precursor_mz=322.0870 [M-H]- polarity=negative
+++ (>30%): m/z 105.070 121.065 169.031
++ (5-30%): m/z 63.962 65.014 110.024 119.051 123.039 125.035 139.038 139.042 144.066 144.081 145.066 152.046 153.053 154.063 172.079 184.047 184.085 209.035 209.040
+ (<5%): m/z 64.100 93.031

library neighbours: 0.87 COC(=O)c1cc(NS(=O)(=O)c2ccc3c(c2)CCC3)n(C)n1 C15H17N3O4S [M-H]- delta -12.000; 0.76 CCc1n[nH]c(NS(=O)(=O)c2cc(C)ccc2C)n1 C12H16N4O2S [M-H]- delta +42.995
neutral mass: 323.0940
formula: C14H17N3O4S
precursor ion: C14H16N3O4S-
groups: ester, methoxy, sulfonamide, benzene ring, pyrazole
smiles: COC(=O)c1cc(NS(=O)(=O)c2ccc(C)c(C)c2)n(C)n1
instrument: Bruker timsTOF Pro 2
collision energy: 60 eV
ccs: 188.8
